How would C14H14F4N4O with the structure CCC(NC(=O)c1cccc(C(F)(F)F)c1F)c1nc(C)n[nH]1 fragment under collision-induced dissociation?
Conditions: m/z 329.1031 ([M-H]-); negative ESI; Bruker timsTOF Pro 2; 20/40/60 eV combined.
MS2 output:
- S (>30%): 122.0726 / 268.0711 / 291.0879 / 309.0975
- M (5-30%): 143.0107 / 160.0382 / 163.0174 / 280.0571
